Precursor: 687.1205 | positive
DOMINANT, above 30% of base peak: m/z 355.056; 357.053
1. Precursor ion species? [2M+Na]+
2. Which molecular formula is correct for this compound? C13H12ClF3N4O
3. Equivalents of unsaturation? 8
4. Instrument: Bruker timsTOF Pro 2
5. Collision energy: 20 eV
6. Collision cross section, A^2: 240.4
